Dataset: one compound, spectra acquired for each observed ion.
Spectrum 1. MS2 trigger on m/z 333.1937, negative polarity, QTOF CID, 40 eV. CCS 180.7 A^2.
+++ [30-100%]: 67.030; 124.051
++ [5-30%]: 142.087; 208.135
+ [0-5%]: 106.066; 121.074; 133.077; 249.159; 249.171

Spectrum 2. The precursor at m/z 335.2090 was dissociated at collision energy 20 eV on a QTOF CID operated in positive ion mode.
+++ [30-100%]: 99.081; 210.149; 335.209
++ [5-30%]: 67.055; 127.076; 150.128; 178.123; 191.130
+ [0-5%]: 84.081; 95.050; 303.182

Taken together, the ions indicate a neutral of 334.2010 from 333.1937 as [M-H]-, 334.2017 from 335.2090 as [M+H]+.
Formula	C17H26N4O3
Fragments	from the [M-H]- precursor, 249.171 C13H21N4O-; 208.135 C12H18NO2-; 142.087 C7H12NO2-; 124.051 C5H6N3O-; 67.030 C3H3N2-
Smiles	CNC(=O)c1ccn(C2CCCN(C(=O)C3(COC)CCC3)C2)n1
